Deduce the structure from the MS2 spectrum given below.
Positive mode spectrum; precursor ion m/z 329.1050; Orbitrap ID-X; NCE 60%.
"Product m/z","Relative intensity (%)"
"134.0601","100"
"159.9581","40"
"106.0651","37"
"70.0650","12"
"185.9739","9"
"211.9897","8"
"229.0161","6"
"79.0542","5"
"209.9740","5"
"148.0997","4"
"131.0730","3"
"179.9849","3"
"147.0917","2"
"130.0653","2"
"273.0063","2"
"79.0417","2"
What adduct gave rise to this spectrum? [M+H]+. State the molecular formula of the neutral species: C18H17ClN2O2. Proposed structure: C1CCC(=O)c2cc(Cl)ccc2N1C(=O)c1ccc(N)cc1C.
